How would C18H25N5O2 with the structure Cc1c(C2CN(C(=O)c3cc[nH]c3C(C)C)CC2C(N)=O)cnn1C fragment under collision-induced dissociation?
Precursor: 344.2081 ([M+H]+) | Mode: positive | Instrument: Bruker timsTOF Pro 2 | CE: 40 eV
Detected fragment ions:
intense [30-100%]:
136.076
moderate [5-30%]:
108.081	109.078
faint [0-5%]:
93.058	209.140	121.053	180.113	192.113	80.050
Ion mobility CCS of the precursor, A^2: 185.4
